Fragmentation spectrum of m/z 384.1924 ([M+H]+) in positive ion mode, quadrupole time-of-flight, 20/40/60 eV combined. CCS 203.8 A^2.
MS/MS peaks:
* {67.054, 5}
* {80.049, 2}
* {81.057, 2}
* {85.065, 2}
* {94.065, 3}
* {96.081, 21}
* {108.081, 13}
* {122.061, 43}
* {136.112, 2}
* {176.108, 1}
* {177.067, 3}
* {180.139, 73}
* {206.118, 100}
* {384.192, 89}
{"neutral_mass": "383.1845", "precursor_ion": "C21H26N3O4+", "fragments": "206.118 C12H16NO2+, 180.139 C11H18NO+, 177.067 C9H9N2O2+, 122.061 C7H8NO+, 108.081 C7H10N+, 96.081 C6H10N+, 67.054 C5H7+", "formula": "C21H25N3O4", "rdbe": "11", "groups": "amide; lactam; benzene ring", "smiles": "Cc1cc(C(=O)Nc2ccc3c(c2)NC(=O)C(C)O3)c(C)n1C1CCOCC1"}
